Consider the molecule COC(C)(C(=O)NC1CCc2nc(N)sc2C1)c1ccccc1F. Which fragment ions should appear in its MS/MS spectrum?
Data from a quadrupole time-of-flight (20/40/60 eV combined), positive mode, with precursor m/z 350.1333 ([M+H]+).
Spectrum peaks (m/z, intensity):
**DOMINANT (>30%)** 151.033 153.049 318.107
**INTERMEDIATE (5-30%)** 111.027 123.061 168.083 290.112 350.133
CCS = 181.7
